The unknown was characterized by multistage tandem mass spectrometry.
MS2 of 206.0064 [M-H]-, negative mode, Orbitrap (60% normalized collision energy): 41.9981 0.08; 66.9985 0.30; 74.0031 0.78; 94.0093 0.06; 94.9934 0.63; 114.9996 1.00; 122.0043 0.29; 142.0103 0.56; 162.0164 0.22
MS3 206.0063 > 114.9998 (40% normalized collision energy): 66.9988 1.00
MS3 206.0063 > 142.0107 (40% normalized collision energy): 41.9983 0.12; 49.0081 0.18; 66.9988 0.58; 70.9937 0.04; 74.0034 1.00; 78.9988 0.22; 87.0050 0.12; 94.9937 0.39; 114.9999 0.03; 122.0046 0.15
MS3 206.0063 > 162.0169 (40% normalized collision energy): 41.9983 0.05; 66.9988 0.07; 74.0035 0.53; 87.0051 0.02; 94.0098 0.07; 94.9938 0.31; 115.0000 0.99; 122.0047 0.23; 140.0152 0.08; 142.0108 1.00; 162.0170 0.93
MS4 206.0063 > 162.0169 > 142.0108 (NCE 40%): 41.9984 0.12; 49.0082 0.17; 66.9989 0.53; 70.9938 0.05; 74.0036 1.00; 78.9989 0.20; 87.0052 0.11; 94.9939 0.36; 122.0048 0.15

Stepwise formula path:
C7H3F3NO3- -(CHFO2)-> C6H2F2NO-
C7H3F3NO3- -(CO2)-> C6H3F3NO- -(FH)-> C6H2F2NO-
1. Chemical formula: C7H4F3NO3
2. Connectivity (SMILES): O=C(O)c1cc(C(F)(F)F)c[nH]c1=O
